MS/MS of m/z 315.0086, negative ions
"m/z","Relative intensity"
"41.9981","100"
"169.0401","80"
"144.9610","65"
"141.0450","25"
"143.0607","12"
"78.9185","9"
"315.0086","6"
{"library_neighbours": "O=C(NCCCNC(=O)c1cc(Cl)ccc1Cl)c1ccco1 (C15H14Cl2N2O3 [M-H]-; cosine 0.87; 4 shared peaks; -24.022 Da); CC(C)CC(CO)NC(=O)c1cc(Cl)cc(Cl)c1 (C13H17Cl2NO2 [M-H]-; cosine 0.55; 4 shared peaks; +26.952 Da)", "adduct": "[M-H]-", "formula": "C16H10Cl2N2O", "fragments": "169.0401 C10H5N2O-, 144.9610 C6H3Cl2-, 143.0607 C9H7N2-, 141.0450 C9H5N2-, 41.9981 CNO-", "diagnostic_ions": "41.9981 = cyanate", "smiles": "O=C(Nc1cnc2ccccc2c1)c1ccc(Cl)c(Cl)c1", "instrument": "Orbitrap ID-X", "collision_energy": "NCE 60"}
